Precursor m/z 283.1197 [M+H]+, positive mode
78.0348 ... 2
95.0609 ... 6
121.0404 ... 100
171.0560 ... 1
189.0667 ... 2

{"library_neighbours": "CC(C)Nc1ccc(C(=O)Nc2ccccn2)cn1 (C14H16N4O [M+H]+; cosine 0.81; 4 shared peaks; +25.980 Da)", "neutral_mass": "282.1117", "candidate_formulas": "C15H14N4O2 (+2.7 ppm), C12H18ClF3N2 (+4.8 ppm), C12H20F2O3S (+8.2 ppm); 26 CHNOPSFCl formulas within 10 ppm", "formula": "C15H14N4O2", "fragments": "121.0404 C6H5N2O+, 95.0609 C5H7N2+", "groups": "amide, pyridine", "smiles": "O=C(Nc1cccnc1)C1(C(=O)Nc2cccnc2)CC1", "instrument": "Bruker timsTOF Pro 2", "collision_energy": "40 eV", "ccs": "174.1"}
